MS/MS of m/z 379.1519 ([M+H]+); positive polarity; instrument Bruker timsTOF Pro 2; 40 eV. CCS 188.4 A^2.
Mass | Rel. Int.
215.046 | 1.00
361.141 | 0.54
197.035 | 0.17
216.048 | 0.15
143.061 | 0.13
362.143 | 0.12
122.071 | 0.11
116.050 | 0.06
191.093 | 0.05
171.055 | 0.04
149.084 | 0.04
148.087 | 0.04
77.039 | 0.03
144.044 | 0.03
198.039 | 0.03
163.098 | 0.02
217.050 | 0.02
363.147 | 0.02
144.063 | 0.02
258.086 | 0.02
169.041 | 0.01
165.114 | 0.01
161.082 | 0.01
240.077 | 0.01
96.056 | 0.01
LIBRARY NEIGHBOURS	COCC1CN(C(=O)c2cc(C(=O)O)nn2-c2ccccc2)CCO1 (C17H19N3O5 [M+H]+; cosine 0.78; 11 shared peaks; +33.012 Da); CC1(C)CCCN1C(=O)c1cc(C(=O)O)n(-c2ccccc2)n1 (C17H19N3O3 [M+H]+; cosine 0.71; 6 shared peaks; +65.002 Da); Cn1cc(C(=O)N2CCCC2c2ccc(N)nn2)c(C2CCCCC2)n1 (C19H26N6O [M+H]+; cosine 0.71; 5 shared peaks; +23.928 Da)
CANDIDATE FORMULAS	C19H18N6O3 (+1.5 ppm), C11H28ClN4O6P (+3.0 ppm), C13H19N10O2P (+4.3 ppm), C11H25F2N4O6P (-8.9 ppm); 122 CHNOPSFCl formulas within 10 ppm
FORMULA	C19H18N6O3
FRAGMENTS	361.141 C19H17N6O2+, 215.046 C11H7N2O3+, 197.035 C11H5N2O2+, 191.093 C9H11N4O+, 171.055 C10H7N2O+, 149.084 C7H9N4+, 143.061 C9H7N2+, 122.071 C6H8N3+
SMILES	O=C(O)c1cc(C(=O)N2CCN(c3ncccn3)CC2)n(-c2ccccc2)n1
